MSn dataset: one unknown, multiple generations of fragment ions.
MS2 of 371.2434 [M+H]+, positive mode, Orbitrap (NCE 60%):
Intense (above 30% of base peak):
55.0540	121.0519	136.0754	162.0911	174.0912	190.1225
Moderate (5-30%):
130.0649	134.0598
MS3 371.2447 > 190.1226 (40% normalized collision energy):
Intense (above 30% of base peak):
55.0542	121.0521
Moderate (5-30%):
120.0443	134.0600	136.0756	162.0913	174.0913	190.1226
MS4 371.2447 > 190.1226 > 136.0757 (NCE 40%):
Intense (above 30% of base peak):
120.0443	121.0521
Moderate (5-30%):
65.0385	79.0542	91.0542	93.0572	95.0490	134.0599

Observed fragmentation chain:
C21H31N4O2+ -(C9H15N3O)-> C12H16NO+ -(C4H6)-> C8H10NO+
Formula	C21H30N4O2
Smiles	COc1ccccc1N1CCC(NC2CC(Cn3cccn3)CC2O)CC1
Name	rac-(1R,2R)-2-{[1-(2-methoxyphenyl)piperidin-4-yl]amino}-4-[(1H-pyrazol-1-yl)methyl]cyclopentan-1-ol
